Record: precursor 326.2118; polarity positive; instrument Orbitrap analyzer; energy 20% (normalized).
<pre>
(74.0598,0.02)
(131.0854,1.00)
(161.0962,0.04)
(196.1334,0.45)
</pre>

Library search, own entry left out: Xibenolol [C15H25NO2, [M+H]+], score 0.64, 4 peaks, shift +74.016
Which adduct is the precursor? [M+H]+
Which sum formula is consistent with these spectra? C21H27NO2
So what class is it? Benzenoids > Tetralins
Which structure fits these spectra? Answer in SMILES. C1Cc2ccccc2C(NCC(O)COc2ccccc2CC)C1
